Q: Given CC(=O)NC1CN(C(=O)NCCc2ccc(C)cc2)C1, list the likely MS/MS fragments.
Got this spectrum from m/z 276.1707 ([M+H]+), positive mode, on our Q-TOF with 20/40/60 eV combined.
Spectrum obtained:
91.0545 6 (C7H7+) / 98.0602 3 (C5H8NO+) / 115.0868 100 (C5H11N2O+) / 117.0703 4 (C9H9+) / 119.0857 17 (C9H11+) / 141.0663 38 (C6H9N2O2+) / 235.1440 3 / 276.1709 4 (C15H22N3O2+)
Collision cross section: 162.6
